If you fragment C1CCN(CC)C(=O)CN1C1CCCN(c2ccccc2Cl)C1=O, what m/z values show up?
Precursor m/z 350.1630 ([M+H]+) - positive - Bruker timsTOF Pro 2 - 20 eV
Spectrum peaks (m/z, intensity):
major (30-100%): 265.1105,322.1685,350.1637. moderate (5-30%): 72.0813,180.0583,195.1497,251.0950. minor (0-5%): 239.0948.
